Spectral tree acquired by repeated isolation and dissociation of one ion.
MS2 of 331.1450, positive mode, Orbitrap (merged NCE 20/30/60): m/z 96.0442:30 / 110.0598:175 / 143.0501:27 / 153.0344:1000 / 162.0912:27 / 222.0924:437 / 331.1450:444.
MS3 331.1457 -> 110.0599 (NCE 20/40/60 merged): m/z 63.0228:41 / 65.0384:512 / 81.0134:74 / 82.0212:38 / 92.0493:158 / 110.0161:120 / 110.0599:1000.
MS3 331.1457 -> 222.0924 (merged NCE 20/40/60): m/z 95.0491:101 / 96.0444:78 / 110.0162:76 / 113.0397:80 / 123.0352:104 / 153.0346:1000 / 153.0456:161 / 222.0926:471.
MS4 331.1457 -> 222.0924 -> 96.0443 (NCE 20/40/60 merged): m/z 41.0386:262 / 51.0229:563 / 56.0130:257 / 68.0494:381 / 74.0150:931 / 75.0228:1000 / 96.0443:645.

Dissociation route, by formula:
C18H20FN2O3+ -(C12H12FNO2)-> C6H8NO+
C18H20FN2O3+ -(C6H7NO)-> C12H13FNO2+ -(C7H7FO)-> C5H6NO+
Determine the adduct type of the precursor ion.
[M+H]+
Deduce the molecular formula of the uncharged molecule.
C18H19FN2O3
Assigned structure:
c1cc(OC)c(F)cc1C(=O)N1CCC(Oc2ccc(C)cn2)C1
